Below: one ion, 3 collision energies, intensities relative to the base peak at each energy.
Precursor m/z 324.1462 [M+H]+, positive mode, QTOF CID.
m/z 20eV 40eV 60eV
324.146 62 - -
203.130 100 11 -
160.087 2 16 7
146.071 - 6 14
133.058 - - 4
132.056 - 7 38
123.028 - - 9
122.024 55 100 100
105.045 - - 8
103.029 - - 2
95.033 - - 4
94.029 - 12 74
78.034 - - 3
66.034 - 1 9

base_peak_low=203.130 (C11H15N4+); base_peak_high=122.024 (C6H4NO2+)
Fragments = 203.130 C11H15N4+; 160.087 C9H10N3+; 146.071 C8H8N3+; 132.056 C7H6N3+; 122.024 C6H4NO2+; 94.029 C5H4NO+
Formula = C17H17N5O2
Smiles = N#Cc1cccnc1N1CCCN(C(=O)c2ccc(O)nc2)CC1
